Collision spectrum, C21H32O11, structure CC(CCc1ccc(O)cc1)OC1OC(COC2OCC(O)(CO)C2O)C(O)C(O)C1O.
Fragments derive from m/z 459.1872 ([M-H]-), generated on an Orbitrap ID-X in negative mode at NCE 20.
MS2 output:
strong (>30%): 459.184
medium (5-30%): 327.142
